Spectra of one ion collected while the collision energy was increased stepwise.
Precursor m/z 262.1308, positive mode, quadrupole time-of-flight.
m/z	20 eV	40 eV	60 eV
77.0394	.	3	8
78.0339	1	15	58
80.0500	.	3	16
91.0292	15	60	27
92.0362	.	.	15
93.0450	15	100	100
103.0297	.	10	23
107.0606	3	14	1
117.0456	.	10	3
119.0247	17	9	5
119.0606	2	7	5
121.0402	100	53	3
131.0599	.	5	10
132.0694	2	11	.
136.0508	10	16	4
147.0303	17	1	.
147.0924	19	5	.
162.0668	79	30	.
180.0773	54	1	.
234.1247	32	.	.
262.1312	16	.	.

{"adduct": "[M+H]+", "fragments": "147.0303 C6H3N4O+; 80.0500 C5H6N+; 78.0339 C5H4N+", "formula": "C12H15N5O2", "smiles": "CC1CCOCCN1C(=O)c1cccn2nnnc12"}
